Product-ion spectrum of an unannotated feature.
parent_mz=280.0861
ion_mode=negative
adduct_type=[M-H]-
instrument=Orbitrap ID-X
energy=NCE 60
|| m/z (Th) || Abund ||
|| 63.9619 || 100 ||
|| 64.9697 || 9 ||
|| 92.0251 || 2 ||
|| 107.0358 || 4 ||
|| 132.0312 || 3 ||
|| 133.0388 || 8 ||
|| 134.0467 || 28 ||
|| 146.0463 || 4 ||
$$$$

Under [M-H]-, neutral M equals 280.0861 + 1.0073 = 281.0934 Da.
12 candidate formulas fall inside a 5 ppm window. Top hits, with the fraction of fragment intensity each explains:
C10H19NO6S +0.2 ppm, 69%
C11H12FN5O3 +3.4 ppm, 31%
C11H15N5O2S -4.5 ppm, 100%
Only C11H15N5O2S explains m/z 132.0312, assigning it to C5H2N5-; C10H19NO6S does not.
C11H15N5O2S (-4.5 ppm, RDBE 7) gives the best fit to the product ions.
Fragment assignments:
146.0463 C6H4N5-, loss of C5H10O2S
134.0467 C5H4N5-, loss of C6H10O2S
133.0388 C5H3N5-, loss of C6H11O2S
64.9697 HO2S-, loss of C11H13N5
63.9619 O2S-, loss of C11H14N5
Final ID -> O=S1(=O)CCC(CNc2ncnc3[nH]ncc23)CC1 | C11H15N5O2S
